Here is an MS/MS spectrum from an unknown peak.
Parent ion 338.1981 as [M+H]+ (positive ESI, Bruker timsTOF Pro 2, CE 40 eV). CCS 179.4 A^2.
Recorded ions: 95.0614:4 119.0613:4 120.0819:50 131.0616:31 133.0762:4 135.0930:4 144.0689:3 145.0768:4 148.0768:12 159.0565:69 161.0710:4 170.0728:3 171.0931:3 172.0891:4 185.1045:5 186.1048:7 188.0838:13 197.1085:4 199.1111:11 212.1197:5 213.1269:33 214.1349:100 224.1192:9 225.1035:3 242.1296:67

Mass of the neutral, [M+H]+ basis: 338.1981 - 1.0073 = 337.1908 Da
23 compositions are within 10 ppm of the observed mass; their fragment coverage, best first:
C19H23N5O +1.7 ppm, 99%
C16H24FN5O2 -1.7 ppm, 80%
C17H28N3O2P -3.2 ppm, 79%
Formula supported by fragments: C19H23N5O, +1.7 ppm, RDBE 11.
Major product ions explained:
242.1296 C14H16N3O+, loss of C5H8N2
224.1192 C14H14N3+, loss of C5H10N2O
214.1349 C13H16N3+, loss of C6H8N2O
188.0838 C10H10N3O+, loss of C9H14N2
159.0565 C9H7N2O+, loss of C10H17N3
131.0616 C8H7N2+, loss of C11H17N3O
120.0819 C8H10N+, loss of C11H14N4O
Here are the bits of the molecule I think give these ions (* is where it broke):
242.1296 *CC1CCCN1Cc1cc(=O)n2ccccc2n1
188.0838 *CN(*)Cc1cc(=O)n2ccccc2n1
159.0565 *Cc1cc(=O)n2ccccc2n1
We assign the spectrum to 2-({2-[(3,5-dimethyl-1H-pyrazol-1-yl)methyl]pyrrolidin-1-yl}methyl)-4H-pyrido[1,2-a]pyrimidin-4-one, formula C19H23N5O, SMILES Cc1cc(C)n(CC2CCCN2Cc2cc(=O)n3ccccc3n2)n1.
